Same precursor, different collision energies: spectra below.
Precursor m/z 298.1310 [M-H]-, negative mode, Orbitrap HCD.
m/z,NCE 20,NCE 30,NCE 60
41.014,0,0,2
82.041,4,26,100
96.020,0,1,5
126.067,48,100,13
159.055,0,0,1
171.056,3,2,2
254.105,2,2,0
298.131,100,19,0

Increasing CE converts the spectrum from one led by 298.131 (C15H16N5O2-) to one led by 82.041 (C3H4N3-).
formula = C15H17N5O2
smiles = CC(O)Cc1cn(CCc2nc3ccccc3c(=O)[nH]2)nn1
